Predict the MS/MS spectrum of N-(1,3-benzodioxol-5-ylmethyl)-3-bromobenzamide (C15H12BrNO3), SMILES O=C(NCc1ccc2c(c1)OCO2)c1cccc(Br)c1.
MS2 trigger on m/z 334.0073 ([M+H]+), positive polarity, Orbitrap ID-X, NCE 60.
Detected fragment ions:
major, over 30%: 135.044 | moderate, 5 to 30%: 79.054 182.943
